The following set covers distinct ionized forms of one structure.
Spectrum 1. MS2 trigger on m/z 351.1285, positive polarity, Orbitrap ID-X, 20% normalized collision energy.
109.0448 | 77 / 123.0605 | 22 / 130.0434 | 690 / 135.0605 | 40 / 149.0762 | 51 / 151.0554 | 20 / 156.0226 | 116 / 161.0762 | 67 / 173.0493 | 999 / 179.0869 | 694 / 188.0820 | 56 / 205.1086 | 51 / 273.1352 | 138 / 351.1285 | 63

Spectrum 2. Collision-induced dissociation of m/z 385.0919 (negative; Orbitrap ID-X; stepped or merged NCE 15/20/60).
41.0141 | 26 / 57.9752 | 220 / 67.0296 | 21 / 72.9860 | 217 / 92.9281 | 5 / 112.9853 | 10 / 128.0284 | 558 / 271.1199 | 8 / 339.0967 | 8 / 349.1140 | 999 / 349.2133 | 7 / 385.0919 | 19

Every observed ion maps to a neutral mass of 350.1212 from 351.1285 as [M+H]+; 350.1225 from 385.0919 as [M+Cl]-.
Q: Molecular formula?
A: C16H19FN4O2S
Q: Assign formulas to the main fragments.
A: from the [M+Cl]- precursor, 349.1140 C16H18FN4O2S-
Q: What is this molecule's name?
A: 3-(5-ethyl-1,3,4-thiadiazol-2-yl)-1-[4-(4-fluorophenyl)oxan-4-yl]urea
Q: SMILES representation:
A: CCc1nnc(NC(=O)NC2(c3ccc(F)cc3)CCOCC2)s1
